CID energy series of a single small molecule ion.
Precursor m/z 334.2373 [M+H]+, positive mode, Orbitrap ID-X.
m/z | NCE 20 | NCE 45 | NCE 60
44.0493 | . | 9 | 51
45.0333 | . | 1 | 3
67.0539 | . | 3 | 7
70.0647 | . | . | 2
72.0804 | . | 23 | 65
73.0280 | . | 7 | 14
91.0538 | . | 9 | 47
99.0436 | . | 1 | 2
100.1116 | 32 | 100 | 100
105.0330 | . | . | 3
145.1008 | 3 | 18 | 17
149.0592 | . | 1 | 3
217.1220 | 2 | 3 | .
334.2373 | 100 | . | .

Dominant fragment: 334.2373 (C20H32NO3+) at low energy, 100.1116 (C6H14N+) at high energy.
{"formula": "C20H31NO3", "smiles": "CCN(CC)CCOCCOC(=O)C1(c2ccccc2)CCCC1", "name": "carbetapentane"}
